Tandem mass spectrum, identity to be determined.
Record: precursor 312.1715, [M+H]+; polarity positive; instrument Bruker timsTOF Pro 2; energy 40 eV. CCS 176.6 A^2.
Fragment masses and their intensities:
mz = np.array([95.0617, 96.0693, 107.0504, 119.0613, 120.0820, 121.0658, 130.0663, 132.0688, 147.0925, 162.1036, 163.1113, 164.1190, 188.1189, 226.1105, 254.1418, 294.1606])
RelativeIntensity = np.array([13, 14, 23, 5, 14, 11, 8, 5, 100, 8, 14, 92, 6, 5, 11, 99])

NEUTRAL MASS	311.1634
FRAGMENTS	294.1606 C18H20N3O+, 164.1190 C9H14N3+, 162.1036 C9H12N3+, 147.0925 C9H11N2+, 121.0658 C8H9O+, 120.0820 C8H10N+, 107.0504 C7H7O+, 95.0617 C5H7N2+
NEUTRAL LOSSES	H2O (water) to 294.1606
FORMULA	C18H21N3O2
GROUPS	amide, phenol, aniline nitrogen, benzene ring, pyridine, pyrrolidine
SMILES	O=C(CCc1ccccc1O)Nc1ccc(N2CCCC2)cn1
